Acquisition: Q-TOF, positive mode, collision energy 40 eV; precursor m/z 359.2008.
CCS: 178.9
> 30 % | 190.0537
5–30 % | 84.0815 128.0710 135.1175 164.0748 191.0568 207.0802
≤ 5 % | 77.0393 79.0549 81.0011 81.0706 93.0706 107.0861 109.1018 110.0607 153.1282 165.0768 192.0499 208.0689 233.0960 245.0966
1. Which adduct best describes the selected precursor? [M+H]+
2. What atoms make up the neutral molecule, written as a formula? C17H30N2O4S
3. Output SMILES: CS(=O)(=O)C1CCCN(C(=O)NC2CCOC3(CCCCC3)C2)C1
